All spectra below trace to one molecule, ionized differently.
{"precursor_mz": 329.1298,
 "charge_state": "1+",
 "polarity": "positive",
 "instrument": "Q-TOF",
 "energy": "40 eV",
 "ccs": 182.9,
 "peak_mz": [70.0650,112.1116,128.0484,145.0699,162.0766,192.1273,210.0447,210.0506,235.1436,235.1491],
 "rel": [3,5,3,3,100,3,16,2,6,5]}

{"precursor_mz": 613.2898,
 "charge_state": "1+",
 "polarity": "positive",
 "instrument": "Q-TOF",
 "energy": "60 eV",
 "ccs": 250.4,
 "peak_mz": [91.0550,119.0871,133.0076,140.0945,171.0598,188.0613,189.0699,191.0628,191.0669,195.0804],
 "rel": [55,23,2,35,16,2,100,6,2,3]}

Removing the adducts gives 306.1406 from 329.1298 as [M+Na]+; 306.1413 from 613.2898 as [2M+H]+.
1. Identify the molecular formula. C16H22N2O2S
2. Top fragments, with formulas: from the [2M+H]+ precursor, 191.0628 C10H11N2S+; 171.0598 C7H11N2OS+; 140.0945 C7H12N2O+; 119.0871 C9H11+; 91.0550 C7H7+
3. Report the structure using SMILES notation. CCC(c1ccccc1)S(=O)Cc1nnc(C(C)(C)C)o1
